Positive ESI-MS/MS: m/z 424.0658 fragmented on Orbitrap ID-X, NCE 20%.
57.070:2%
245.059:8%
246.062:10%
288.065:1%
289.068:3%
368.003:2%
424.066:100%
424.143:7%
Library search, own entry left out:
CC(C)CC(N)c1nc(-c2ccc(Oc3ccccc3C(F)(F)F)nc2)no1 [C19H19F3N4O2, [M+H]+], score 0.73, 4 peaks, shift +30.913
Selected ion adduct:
[M+H]+
Predicted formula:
C21H18BrN3O2
Structure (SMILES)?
CCCCn1c(=O)nc2n(-c3cccc(Br)c3)c3ccccc3cc-2c1=O
